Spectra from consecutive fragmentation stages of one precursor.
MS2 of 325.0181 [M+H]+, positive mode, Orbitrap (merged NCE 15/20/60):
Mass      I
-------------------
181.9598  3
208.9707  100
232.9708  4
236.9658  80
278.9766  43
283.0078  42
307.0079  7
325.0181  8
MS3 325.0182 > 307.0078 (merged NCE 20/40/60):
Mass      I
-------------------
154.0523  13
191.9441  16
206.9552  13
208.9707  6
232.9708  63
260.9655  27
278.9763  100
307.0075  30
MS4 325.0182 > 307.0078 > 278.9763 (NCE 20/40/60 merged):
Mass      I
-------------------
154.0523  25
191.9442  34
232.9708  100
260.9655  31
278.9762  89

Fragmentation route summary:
C13H14BrN2O3+ -(H2O)-> C13H12BrN2O2+ -(C2H4)-> C11H8BrN2O2+
From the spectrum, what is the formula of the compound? C13H13BrN2O3. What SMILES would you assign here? CCOC(=O)c1[nH]c2ccc(Br)cc2c1NC(C)=O.
